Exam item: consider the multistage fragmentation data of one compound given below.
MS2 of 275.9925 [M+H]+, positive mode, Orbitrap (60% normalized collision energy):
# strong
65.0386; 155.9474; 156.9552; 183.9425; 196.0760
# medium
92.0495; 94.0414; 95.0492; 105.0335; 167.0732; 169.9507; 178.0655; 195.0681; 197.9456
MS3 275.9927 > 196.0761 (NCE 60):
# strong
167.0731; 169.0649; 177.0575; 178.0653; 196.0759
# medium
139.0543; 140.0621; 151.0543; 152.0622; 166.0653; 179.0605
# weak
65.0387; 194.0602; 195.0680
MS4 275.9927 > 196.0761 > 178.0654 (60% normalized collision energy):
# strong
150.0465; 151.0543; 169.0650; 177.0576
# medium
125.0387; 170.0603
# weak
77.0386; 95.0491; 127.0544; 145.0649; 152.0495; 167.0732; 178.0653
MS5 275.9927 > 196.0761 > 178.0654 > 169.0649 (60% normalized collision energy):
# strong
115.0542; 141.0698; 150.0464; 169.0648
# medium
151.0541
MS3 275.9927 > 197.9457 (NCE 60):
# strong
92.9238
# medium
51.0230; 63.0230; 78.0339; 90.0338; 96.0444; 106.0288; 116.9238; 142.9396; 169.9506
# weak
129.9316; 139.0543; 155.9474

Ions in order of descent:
C13H10NOSe+ -(C6H6)-> C7H4NOSe+
formula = C13H9NOSe
name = ebselen
smiles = O=c1c2ccccc2[se]n1-c1ccccc1
